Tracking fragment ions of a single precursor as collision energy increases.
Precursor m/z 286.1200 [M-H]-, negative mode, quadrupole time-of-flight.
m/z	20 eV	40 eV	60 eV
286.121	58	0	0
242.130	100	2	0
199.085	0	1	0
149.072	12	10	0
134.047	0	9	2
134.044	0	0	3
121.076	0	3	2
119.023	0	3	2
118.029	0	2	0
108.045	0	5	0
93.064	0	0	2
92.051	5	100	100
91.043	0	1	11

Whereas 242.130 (C14H16N3O-) is the most intense fragment under gentle conditions, 92.051 (C6H6N-) prevails under harsh ones.
{"fragments": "242.130 C14H16N3O-; 149.072 C8H9N2O-; 92.051 C6H6N-; 91.043 C6H5N-", "formula": "C15H17N3O3", "smiles": "Cc1nn(C)c(C)c1CC(=O)Nc1ccc(C(=O)O)cc1"}
